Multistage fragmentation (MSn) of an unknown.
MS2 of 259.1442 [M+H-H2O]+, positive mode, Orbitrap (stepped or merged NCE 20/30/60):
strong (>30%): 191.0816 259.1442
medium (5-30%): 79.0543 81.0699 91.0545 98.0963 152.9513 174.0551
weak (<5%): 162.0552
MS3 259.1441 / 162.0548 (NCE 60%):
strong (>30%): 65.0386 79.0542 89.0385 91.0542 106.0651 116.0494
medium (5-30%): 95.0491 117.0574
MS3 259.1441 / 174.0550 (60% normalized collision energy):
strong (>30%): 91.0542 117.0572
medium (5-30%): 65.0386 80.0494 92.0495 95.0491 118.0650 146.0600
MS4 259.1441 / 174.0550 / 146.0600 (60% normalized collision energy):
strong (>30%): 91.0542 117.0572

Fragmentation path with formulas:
C15H19N2O2+, minus C6H11N gives C9H8NO2+
C15H19N2O2+, minus C5H11N gives C10H8NO2+, minus CO gives C9H8NO+
FORMULA: C15H20N2O3
SMILES: O=C(NCCC1(O)CCC1)Nc1cccc2c1CCO2
